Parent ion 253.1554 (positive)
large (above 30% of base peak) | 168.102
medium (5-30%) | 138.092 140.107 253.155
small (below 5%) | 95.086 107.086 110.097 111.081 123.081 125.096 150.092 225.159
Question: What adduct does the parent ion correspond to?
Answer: [M+H]+
Question: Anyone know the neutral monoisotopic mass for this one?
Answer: 252.1474
Question: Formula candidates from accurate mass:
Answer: C13H20N2O3 (+2.9 ppm), C11H22F2N2S (+3.8 ppm), C13H23ClF2 (+9.9 ppm); 10 CHNOPSFCl formulas within 10 ppm
Question: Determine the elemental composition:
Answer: C13H20N2O3
Question: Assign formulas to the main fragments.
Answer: 168.102 C9H14NO2+, 140.107 C8H14NO+, 138.092 C8H12NO+
Question: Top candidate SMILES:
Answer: CC1(C)CN(C(=O)C(=O)NC2CC2)C2COCC21
Question: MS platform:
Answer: Bruker timsTOF Pro 2
Question: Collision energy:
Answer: 20 eV
